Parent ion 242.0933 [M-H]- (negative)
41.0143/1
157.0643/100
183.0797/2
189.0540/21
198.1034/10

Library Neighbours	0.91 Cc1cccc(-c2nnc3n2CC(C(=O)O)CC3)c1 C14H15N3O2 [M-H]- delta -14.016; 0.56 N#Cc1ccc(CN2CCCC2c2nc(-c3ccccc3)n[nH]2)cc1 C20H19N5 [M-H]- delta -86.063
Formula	C13H13N3O2
Smiles	c1cccc(-c2nnc3n2CC(C(=O)O)CC3)c1
Instrument	Orbitrap ID-X
Collision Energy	60% (normalized)
